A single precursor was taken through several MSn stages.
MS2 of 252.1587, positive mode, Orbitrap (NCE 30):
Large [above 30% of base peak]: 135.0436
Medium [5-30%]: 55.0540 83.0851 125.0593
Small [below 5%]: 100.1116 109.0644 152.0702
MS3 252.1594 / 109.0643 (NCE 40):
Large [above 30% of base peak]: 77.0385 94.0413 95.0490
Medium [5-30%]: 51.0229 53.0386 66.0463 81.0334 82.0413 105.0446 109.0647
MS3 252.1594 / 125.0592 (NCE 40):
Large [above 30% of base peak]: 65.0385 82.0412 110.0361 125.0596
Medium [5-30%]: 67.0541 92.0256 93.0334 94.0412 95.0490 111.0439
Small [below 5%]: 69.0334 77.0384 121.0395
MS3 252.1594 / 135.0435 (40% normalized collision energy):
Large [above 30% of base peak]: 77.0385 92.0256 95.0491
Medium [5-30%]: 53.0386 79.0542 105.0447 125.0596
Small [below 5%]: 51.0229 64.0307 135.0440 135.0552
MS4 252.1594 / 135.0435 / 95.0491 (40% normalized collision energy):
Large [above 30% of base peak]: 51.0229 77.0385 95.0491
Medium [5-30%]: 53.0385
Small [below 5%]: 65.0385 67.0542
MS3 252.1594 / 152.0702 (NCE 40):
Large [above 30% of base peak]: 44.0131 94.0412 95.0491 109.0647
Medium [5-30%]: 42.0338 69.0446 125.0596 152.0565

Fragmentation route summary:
C14H22NO3+, minus C7H13NO2 gives C7H9O+
C14H22NO3+, minus C7H13NO gives C7H9O2+
C14H22NO3+, minus C6H15NO gives C8H7O2+, minus C2O gives C6H7O+
C14H22NO3+, minus C6H12O gives C8H10NO2+
Q: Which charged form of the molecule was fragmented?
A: [M+H]+
Q: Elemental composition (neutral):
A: C14H21NO3
Q: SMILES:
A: COc1cccc(C(=O)NC(CO)CC(C)C)c1
Q: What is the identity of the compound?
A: N-(1-hydroxy-4-methylpentan-2-yl)-3-methoxybenzamide
